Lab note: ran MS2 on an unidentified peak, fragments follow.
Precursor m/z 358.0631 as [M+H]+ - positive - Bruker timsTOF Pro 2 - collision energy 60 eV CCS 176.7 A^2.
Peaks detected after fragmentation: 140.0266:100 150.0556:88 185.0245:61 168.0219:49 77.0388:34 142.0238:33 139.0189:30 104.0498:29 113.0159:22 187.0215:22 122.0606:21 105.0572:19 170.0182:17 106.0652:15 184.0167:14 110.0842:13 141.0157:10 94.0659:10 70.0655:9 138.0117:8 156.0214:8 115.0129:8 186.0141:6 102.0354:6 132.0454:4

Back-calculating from [M+H]+, 358.0631 - 1.0073 yields a neutral mass of 357.0558 Da.
Taking C14H16ClN3O4S from the 133 candidates at 10 ppm (+2.3 ppm error, RDBE 8).
Which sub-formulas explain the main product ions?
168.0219 C6H6N3OS+, loss of C8H11ClO3
150.0556 C8H8NO2+, loss of C6H9ClN2O2S
140.0266 C7H7ClN+, loss of C7H10N2O4S
122.0606 C7H8NO+, loss of C7H9ClN2O3S
113.0159 C6H6Cl+, loss of C8H11N3O4S
104.0498 C7H6N+, loss of C7H11ClN2O4S
77.0388 C6H5+, loss of C8H12ClN3O4S; phenyl
Output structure Cc1cc(Cl)c(C(=O)O)cc1NS(=O)(=O)c1c[nH]c(C(C)C)n1, formula C14H16ClN3O4S.
